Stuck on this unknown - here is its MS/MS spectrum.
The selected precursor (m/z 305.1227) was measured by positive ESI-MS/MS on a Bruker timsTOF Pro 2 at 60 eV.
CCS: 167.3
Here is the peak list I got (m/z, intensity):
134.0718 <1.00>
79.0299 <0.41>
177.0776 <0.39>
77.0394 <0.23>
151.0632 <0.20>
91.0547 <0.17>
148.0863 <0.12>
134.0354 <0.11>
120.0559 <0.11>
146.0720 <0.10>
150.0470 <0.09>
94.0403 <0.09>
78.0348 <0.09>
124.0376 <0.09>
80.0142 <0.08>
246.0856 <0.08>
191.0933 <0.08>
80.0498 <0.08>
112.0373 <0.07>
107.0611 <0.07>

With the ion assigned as [M+H]+, the free molecule has mass 305.1227 - 1.0073 = 304.1154.
Taking C12H15F3N4O2 from the 41 candidates at 10 ppm (+2.3 ppm error, RDBE 6).
Fragment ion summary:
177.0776 C8H9N4O+, loss of C4H7F3O
148.0863 C8H10N3+, loss of C4H6F3NO2
134.0354 C6H4N3O+, loss of C6H12F3NO
120.0559 C6H6N3+, loss of C6H10F3NO2
94.0403 C4H4N3+, loss of C8H12F3NO2
Final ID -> CC1(C)CN(c2ccc(C(N)=O)nn2)CC(C(F)(F)F)O1 | C12H15F3N4O2
